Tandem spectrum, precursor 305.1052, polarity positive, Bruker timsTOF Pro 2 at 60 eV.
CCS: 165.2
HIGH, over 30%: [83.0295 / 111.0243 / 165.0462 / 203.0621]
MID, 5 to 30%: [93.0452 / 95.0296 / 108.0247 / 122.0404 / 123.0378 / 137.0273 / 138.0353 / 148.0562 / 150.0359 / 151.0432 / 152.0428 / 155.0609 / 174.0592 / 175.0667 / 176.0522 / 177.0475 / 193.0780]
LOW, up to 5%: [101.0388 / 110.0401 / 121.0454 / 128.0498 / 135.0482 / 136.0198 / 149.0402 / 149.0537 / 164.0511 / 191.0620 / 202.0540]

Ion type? [M+H]+. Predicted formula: C14H13FN4O3. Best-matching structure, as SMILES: Cc1noc(C2CC(O)CN2c2nc3cc(F)ccc3o2)n1.
